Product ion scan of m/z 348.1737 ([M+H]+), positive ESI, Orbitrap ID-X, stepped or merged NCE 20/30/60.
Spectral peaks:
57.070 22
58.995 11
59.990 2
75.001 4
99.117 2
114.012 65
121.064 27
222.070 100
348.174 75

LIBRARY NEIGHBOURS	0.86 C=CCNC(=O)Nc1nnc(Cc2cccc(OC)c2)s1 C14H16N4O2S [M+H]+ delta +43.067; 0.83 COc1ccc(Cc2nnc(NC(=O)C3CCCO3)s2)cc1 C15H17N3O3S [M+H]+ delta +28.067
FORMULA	C18H25N3O2S
FRAGMENTS	222.070 C10H12N3OS+, 121.064 C8H9O+, 114.012 C3H4N3S+, 57.070 C4H9+
SMILES	CCCCC(CC)C(=O)Nc1nnc(Cc2ccc(OC)cc2)s1
NAME	2-ethyl-N-[5-(4-methoxybenzyl)-1,3,4-thiadiazol-2-yl]hexanamide
